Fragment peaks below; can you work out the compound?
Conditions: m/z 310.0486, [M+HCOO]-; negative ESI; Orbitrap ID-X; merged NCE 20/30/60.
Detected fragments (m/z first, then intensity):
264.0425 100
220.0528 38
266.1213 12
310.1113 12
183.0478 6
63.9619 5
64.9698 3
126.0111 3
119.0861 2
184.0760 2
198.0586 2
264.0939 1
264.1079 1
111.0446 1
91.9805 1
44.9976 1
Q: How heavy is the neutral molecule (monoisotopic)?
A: 265.0506
Q: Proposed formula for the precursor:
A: C14H13ClNO5-
Q: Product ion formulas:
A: 264.0425 C13H11ClNO3-, 220.0528 C12H11ClNO-
Q: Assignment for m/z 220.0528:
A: C12H11ClNO-
Q: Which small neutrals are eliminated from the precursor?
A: CH2O2 (formic acid from the adduct) to 264.0425
Q: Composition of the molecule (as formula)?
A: C13H12ClNO3
Q: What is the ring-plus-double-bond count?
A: 8
Q: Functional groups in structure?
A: carboxylic acid; amide; benzene ring; aryl chloride
Q: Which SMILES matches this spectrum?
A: O=C(O)c1cc(Cl)cc(NC(=O)C2CC=CC2)c1
